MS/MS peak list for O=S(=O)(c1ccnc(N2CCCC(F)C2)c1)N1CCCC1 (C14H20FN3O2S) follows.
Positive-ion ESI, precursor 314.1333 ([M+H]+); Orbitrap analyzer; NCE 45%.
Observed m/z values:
high [> 30 %]: 133.0759 [C8H9N2+], 160.0994 [C10H12N2+], 161.1072 [C10H13N2+], 177.1023, 202.1338, 230.1652, 240.0802 [C10H14N3O2S+], 294.1271 [C14H20N3O2S+]
